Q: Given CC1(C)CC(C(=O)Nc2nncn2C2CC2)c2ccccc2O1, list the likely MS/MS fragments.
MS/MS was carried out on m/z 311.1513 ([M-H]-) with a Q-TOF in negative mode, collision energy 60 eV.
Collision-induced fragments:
strong (>30%): 83.0370 106.0431
medium (5-30%): 145.0404 159.0801 161.0961
weak (<5%): 90.0340 93.0341 118.0286 173.0369 187.0798
